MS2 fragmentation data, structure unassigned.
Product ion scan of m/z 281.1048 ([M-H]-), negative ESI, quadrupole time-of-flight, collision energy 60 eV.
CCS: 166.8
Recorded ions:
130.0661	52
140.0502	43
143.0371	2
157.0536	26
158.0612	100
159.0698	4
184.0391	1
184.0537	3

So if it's [M-H]-, the molecule itself is 281.1048 + 1.0073 = 282.1121 Da.
Elemental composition C15H14N4O2 (+1.4 ppm, RDBE 11), picked from 26 formulas within 10 ppm.
Major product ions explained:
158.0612 C10H8NO-, loss of C5H5N3O
140.0502 C10H6N-, loss of C5H7N3O2
130.0661 C9H8N-, loss of C6H5N3O2
Cleavage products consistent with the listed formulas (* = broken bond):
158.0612 *c1c(O)nc2ccccc2c1C
140.0502 *c1nc2ccccc2c(C)c1*
Output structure Cc1c(C(=O)Nc2cnn(C)c2)c(O)nc2ccccc12, formula C15H14N4O2.
